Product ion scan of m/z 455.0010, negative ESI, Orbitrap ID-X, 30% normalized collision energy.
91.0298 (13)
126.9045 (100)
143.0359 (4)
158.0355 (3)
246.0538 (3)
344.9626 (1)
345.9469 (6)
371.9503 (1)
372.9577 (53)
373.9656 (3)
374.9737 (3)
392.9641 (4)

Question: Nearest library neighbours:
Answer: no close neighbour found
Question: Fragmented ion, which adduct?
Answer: [M-H]-
Question: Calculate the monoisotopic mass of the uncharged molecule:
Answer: 456.0095
Question: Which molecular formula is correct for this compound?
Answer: C16H14FIN4O3
Question: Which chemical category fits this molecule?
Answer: Imidazopyridines
Question: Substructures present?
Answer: amide; alcohol; aniline nitrogen; benzene ring; pyridine; imidazole; aryl fluoride
Question: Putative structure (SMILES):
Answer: O=C(NOCCO)c1ccc2cncn2c1Nc1ccc(I)cc1F
